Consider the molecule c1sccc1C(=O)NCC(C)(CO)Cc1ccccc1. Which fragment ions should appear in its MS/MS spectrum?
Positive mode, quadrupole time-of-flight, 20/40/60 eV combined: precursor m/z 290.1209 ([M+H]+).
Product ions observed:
mz=290.121 int=14 [C16H20NO2S+]
mz=272.111 int=13 [C16H18NOS+]
mz=162.128 int=3 [C11H16N+]
mz=145.102 int=25 [C11H13+]
mz=140.017 int=4 [C6H6NOS+]
mz=128.017 int=5 [C5H6NOS+]
mz=117.071 int=6 [C9H9+]
mz=115.055 int=3 [C9H7+]
mz=110.991 int=100 [C5H3OS+]
mz=105.071 int=3 [C8H9+]
mz=91.055 int=9 [C7H7+]
mz=82.996 int=10 [C4H3S+]
